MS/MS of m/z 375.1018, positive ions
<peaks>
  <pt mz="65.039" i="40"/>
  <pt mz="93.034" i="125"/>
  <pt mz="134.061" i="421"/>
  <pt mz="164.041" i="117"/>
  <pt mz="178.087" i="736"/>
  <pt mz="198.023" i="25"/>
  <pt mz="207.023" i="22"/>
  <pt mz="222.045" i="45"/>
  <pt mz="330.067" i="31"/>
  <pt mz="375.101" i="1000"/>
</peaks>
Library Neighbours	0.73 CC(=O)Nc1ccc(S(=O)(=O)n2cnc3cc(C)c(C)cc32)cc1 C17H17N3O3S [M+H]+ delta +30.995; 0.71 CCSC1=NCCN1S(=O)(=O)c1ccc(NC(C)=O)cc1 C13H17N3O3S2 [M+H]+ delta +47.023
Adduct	[M+H]+
Formula	C18H18N2O5S
Fragments	330.067 C16H14N2O4S+; 164.041 C8H8N2S+; 93.034 C6H5O+; 65.039 C5H5+
Smiles	COC(=O)c1sc2nc(C)nc(Oc3ccc(OCCO)cc3)c2c1C
Instrument	Bruker timsTOF Pro 2
Collision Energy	stepped 20/40/60 eV
Ccs	194.9
